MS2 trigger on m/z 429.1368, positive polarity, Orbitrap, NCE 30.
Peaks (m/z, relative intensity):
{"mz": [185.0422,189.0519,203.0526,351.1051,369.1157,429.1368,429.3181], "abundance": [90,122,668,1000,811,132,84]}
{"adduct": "[M+Na]+", "neutral_mass": "406.1475", "neutral_losses": "C2H4O2 (acetic acid) to 369.1157", "formula": "C17H26O11", "rdbe": "5", "groups": "ester, alcohol, glycoside", "smiles": "CC(=O)OC1(C)CC(O)C2(O)C=COC(OC3OC(CO)C(O)C(O)C3O)C12", "name": "8-O-Acetylharpagide"}
